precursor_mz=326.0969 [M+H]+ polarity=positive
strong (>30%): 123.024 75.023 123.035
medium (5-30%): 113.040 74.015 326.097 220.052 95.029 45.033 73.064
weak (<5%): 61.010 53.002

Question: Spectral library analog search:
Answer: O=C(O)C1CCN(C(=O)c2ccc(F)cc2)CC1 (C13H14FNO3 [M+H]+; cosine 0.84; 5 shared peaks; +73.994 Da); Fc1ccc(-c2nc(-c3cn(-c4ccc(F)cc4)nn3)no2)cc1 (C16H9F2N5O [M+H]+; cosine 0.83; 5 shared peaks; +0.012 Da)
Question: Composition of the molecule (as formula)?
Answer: C14H16FN3O3S
Question: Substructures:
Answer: amide, thioether, benzene ring, aryl fluoride
Question: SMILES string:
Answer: CCOCCSc1nnc(CNC(=O)c2ccc(F)cc2)o1
Question: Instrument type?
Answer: Orbitrap ID-X, MSn scans merged into one pseudo-MS2
Question: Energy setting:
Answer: NCE 20/30/40/60 merged
